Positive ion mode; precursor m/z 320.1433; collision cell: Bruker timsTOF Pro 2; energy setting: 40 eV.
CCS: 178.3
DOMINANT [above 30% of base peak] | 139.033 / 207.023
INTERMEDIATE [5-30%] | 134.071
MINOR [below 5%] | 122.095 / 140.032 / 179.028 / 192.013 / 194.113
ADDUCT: [M+H-H2O]+
FRAGMENTS: 207.023 C9H7N2O2S+; 192.013 C9H6NO2S+; 139.033 C6H7N2S+
FORMULA: C16H23N3O3S
SMILES: CCC(C)C(C)(O)CNC(=O)c1cnc2sc(C)c(C)n2c1=O
